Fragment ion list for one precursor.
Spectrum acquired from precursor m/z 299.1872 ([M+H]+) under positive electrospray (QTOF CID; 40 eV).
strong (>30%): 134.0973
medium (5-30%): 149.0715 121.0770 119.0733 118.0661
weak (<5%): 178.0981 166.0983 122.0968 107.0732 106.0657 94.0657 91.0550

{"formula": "C17H22N4O", "smiles": "CN(C)c1ccccc1CNC(=O)C1CCn2cncc2C1"}
